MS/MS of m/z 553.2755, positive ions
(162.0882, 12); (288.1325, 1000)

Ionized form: [2M+Na]+. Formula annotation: C13H19N3O3. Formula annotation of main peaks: 288.1325 C13H19N3NaO3+. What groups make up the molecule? carboxylic acid; amide; piperidine; pyrazole. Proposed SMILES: C(=O)(c1cnn(C)c1)N1CCCCC1CCC(=O)O. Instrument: Bruker timsTOF Pro 2. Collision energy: 40 eV. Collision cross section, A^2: 229.9.
